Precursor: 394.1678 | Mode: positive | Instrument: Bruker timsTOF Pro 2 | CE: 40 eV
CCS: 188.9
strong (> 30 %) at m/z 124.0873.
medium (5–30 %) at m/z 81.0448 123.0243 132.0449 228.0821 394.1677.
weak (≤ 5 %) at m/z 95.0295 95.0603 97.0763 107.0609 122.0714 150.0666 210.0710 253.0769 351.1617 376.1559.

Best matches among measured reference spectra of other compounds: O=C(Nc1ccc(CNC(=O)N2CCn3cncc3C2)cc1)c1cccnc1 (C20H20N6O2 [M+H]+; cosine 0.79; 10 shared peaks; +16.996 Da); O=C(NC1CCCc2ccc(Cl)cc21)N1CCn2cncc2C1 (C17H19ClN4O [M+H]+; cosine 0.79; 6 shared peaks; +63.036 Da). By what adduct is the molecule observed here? [M+H]+. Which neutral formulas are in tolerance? C21H20FN5O2 (+1.1 ppm), C12H28FN3O8S (+6.1 ppm), C15H27N3O7S (+9.0 ppm), C14H27ClF3N3O4 (-9.4 ppm), C12H30Cl2FN7S (-10.0 ppm); 101 CHNOPSFCl formulas within 10 ppm. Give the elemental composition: C21H20FN5O2. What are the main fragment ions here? 228.0821 C14H11FNO+; 150.0666 C7H8N3O+; 132.0449 C8H6NO+; 124.0873 C6H10N3+; 123.0243 C7H4FO+; 97.0763 C5H9N2+; 95.0603 C5H7N2+; 81.0448 C4H5N2+. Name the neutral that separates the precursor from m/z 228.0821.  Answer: C7H10N4O. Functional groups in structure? amide; urea; benzene ring; imidazole; aryl fluoride. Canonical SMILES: c1ccc(NC(=O)c2cccc(F)c2)cc1CNC(=O)N1CCn2cncc2C1. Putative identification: N-{[3-(3-fluorobenzamido)phenyl]methyl}-5H,6H,7H,8H-imidazo[1,5-a]pyrazine-7-carboxamide.
